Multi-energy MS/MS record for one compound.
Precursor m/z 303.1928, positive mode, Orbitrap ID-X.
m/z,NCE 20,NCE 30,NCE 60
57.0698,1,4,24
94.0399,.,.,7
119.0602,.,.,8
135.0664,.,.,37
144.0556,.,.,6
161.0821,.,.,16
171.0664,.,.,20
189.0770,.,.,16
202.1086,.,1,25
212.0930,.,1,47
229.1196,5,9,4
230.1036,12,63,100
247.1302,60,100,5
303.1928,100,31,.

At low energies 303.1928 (C15H23N6O+) dominates the spectrum; 230.1036 (C11H12N5O+) does so at high energies.
ADDUCT	[M+H]+
FRAGMENTS	247.1302 C11H15N6O+, 230.1036 C11H12N5O+, 212.0930 C11H10N5+, 202.1086 C10H12N5+, 171.0664 C9H7N4+, 161.0821 C8H9N4+, 135.0664 C6H7N4+, 57.0698 C4H9+
FORMULA	C15H22N6O
SMILES	Cc1nnc2c(N3CCC(C(=O)NC(C)(C)C)C3)nccn12
NAME	N-tert-butyl-1-{3-methyl-[1,2,4]triazolo[4,3-a]pyrazin-8-yl}pyrrolidine-3-carboxamide
